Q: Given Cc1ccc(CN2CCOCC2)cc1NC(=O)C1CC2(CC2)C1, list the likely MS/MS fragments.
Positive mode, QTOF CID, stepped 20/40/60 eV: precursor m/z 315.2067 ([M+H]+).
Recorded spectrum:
315.2074 , 999
228.1385 , 734
160.0769 , 221
120.0817 , 196
81.0707 , 169
200.1444 , 96
79.0551 , 95
109.0656 , 89
172.0763 , 85
186.0912 , 75
144.0811 , 74
146.0617 , 63
Collision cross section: 183.6
